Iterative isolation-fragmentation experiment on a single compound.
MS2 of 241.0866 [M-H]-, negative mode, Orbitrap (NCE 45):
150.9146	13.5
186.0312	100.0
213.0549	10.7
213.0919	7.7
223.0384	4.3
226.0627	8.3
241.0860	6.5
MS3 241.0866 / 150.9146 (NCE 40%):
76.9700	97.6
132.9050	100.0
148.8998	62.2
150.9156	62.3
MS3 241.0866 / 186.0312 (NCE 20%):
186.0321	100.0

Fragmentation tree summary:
C15H13O3-, minus C4H7 gives C11H6O3-
formula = C15H14O3
class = Naphthalenes / Naphthoquinones
smiles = CC(C)=CCC1=C(O)c2ccccc2C(=O)C1=O
name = lapachol
